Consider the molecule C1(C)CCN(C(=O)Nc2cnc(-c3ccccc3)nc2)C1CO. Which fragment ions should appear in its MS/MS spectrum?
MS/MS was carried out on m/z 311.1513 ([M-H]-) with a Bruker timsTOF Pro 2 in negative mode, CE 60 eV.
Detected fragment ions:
strong (>30%): 143.062 170.073 [C10H8N3-]
medium (5-30%): 116.051
weak (<5%): 196.054
Collision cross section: 180.2
